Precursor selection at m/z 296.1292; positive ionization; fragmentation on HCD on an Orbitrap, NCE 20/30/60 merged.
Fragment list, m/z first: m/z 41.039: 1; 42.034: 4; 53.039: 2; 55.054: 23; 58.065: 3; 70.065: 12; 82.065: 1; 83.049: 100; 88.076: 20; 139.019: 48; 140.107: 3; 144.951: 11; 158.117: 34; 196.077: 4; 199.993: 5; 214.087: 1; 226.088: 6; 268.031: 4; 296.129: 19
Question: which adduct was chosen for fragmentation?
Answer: [M+H]+
Question: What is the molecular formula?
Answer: C15H18FNO4
Question: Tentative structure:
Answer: CC1CN(C(=O)c2c(O)cccc2F)CC2(CCOC2)O1
